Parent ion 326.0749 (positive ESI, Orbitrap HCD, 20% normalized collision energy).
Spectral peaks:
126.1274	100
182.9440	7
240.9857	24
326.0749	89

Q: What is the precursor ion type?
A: [M+H]+
Q: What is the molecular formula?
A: C15H20BrNO2
Q: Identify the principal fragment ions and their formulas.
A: 240.9857 C10H10BrO2+; 182.9440 C7H4BrO+; 126.1274 C8H16N+
Q: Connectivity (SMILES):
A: CC(CN1CCCCC1)OC(=O)c1ccccc1Br
